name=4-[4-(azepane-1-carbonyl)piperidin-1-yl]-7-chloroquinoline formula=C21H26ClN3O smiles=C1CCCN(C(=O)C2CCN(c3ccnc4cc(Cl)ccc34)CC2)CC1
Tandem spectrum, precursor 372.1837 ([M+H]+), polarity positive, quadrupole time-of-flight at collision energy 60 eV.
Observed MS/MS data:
major [over 30%]: m/z 191.0380; 194.1547
moderate [5 to 30%]: m/z 69.0701; 81.0704; 83.0858; 98.0972; 112.0766; 126.0922; 138.1287; 156.0690; 164.0268; 177.0350; 203.0378; 205.0534; 245.0850; 273.0793
Collision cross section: 192.9
